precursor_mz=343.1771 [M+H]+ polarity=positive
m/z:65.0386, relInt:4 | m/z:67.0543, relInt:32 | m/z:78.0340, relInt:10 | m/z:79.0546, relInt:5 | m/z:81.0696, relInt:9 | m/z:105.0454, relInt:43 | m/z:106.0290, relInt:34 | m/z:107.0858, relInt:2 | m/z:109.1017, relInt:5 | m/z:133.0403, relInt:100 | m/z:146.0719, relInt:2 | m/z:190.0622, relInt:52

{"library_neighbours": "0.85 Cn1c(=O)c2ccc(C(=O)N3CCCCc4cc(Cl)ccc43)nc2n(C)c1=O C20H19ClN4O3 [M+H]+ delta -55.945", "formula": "C18H22N4O3", "fragments": "190.0622 C9H8N3O2+, 109.1017 C8H13+, 81.0696 C6H9+, 79.0546 C6H7+, 78.0340 C5H4N+, 67.0543 C5H7+, 65.0386 C5H5+", "smiles": "Cn1c(=O)c2ccc(C(=O)NCCC3=CCCCC3)nc2n(C)c1=O", "instrument": "Bruker timsTOF Pro 2", "collision_energy": "60 eV", "ccs": "184.6"}
